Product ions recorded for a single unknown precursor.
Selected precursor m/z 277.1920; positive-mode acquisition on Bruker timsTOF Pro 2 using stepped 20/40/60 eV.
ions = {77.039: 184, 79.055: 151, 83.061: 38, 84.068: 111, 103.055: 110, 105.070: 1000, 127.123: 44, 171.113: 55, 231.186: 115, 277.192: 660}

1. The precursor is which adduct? [M+H]+
2. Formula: C16H24N2O2
3. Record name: 2-{4-[(3-methylphenyl)methyl]piperazin-1-yl}butanoic acid
4. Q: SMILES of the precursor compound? CCC(C(=O)O)N1CCN(Cc2cccc(C)c2)CC1
